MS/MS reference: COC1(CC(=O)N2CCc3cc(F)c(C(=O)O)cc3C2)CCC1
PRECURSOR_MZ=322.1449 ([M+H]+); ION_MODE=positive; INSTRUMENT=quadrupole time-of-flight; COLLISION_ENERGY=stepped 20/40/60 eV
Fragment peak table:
115.055 34 C9H7+
130.066 16 C9H8N+
133.045 18 C9H6F+
135.059 28 C9H8F+
160.056 59 C10H7FN+
178.067 13 C10H9FNO+
222.057 72 C11H9FNO3+
290.119 100 C16H17FNO3+
Collision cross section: 177.8
